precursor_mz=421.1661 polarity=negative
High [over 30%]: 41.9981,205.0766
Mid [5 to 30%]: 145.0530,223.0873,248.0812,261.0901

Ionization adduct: [M-H]-
Which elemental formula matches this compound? C26H22N4O2
Assign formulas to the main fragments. 248.0812 C15H10N3O-, 205.0766 C14H9N2-, 41.9981 CNO-
What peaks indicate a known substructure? 41.9981 = cyanate
Class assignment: Organoheterocyclic compounds > Quinolines and derivatives
Which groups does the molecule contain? amide, methoxy, benzene ring, pyridine, indole
State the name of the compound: N-[2-(5-METHOXY-1H-INDOL-3-YL)ETHYL]-2-(PYRIDIN-2-YL)QUINOLINE-4-CARBOXAMIDE
SMILES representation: COc1ccc2[nH]cc(CCNC(=O)c3cc(-c4ccccn4)nc4ccccc34)c2c1
Instrument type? Orbitrap ID-X
Energy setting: 45% (normalized)
